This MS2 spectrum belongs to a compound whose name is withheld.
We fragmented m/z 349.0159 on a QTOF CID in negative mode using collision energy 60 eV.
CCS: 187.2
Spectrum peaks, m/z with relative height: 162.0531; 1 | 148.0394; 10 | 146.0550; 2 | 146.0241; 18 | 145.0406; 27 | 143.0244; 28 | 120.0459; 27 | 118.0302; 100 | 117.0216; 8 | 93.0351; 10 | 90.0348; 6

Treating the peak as [M-H]- leaves a neutral of 349.0159 + 1.0073 = 350.0232 Da.
Accurate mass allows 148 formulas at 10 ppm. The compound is C16H12Cl2N2O3 (+1.9 ppm, 11 rings plus double bonds).
Fragment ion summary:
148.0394 C8H6NO2-, loss of C8H5Cl2NO
146.0241 C8H4NO2-, loss of C8H7Cl2NO
145.0406 C8H5N2O-, loss of C8H6Cl2O2
143.0244 C8H3N2O-, loss of C8H8Cl2O2
120.0459 C7H6NO-, loss of C9H5Cl2NO2
118.0302 C7H4NO-, loss of C9H7Cl2NO2
93.0351 C6H5O-, loss of C10H6Cl2N2O2
Cleavage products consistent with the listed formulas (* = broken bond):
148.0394 *c1ccc2c(c1)NC(=O)CO2
146.0241 *c1ccc2c(c1)NC(=O)CO2
Result: N-[(2,4-dichlorophenyl)methyl]-3-oxo-3,4-dihydro-2H-1,4-benzoxazine-6-carboxamide | C16H12Cl2N2O3 | O=C1COc2ccc(C(=O)NCc3ccc(Cl)cc3Cl)cc2N1
